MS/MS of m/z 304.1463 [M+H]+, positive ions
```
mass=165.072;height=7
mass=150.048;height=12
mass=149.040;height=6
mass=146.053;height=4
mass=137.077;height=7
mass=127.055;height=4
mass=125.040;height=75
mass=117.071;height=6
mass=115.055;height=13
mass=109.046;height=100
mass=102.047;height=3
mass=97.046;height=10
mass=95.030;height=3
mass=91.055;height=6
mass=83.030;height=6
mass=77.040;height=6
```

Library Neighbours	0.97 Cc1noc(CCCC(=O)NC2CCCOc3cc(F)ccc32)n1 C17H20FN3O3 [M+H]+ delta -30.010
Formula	C16H18FN3O2
Fragments	165.072 C10H10FO+; 137.077 C9H10F+; 125.040 C7H6FO+; 109.046 C7H6F+; 97.046 C6H6F+
Smiles	O=C(CCn1cccn1)NC1CCCOc2cc(F)ccc21
Instrument	Bruker timsTOF Pro 2
Collision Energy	60 eV
Ccs	173.6
